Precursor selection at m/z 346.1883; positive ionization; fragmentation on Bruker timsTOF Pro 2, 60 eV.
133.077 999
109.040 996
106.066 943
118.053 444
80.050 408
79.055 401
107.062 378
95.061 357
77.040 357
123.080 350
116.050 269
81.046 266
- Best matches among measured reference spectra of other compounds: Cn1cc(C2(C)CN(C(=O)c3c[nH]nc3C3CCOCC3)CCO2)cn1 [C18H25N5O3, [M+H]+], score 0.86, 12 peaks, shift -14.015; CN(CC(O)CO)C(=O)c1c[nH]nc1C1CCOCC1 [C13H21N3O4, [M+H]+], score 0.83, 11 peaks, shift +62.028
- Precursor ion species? [M+H]+
- What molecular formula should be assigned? C17H23N5O3
- Major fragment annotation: 133.077 C8H9N2+; 118.053 C7H6N2+; 109.040 C5H5N2O+; 106.066 C7H8N+; 80.050 C5H6N+
- Compute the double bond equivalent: 9
- In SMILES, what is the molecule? C1(c2cnn(C)c2)CN(C(=O)c2c[nH]nc2C2CCOCC2)CCO1
